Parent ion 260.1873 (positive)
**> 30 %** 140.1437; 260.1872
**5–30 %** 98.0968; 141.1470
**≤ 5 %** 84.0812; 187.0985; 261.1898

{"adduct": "[M+H]+", "candidate_formulas": "C14H21N5 (+1.3 ppm), C11H22FN5O (-3.1 ppm), C13H26ClN3 (-5.8 ppm), C13H25NO4 (+6.4 ppm)", "formula": "C14H21N5", "groups": "tertiary amine, nitrile, piperidine", "smiles": "CCCCN1CCC(Nc2cnc(C#N)cn2)CC1", "name": "5-[(1-butylpiperidin-4-yl)amino]pyrazine-2-carbonitrile", "instrument": "Bruker timsTOF Pro 2", "collision_energy": "20 eV", "ccs": "169.2"}
